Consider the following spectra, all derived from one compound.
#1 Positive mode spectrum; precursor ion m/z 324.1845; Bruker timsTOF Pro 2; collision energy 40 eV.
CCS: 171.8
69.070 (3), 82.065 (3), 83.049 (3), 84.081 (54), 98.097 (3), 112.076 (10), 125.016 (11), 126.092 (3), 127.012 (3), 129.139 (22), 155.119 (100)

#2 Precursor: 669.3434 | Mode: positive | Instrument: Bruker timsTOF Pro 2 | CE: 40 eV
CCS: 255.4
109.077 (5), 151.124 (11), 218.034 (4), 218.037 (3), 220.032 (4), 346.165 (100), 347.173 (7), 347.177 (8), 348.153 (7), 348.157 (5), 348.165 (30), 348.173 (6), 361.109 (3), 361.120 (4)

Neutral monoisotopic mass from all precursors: 323.1772 from 324.1845 as [M+H]+, 323.1771 from 669.3434 as [2M+Na]+.
Give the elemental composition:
C17H26ClN3O
Which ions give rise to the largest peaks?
from the [2M+Na]+ precursor, 346.165 C17H26ClN3NaO+; 218.037 C12H9ClNO+; 218.034 C10H10ClNNaO+; 151.124 C9H15N2+; 109.077 C6H9N2+
Q: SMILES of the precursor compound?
CN(C)CC1CCN(C(=O)NCCCc2ccccc2Cl)C1
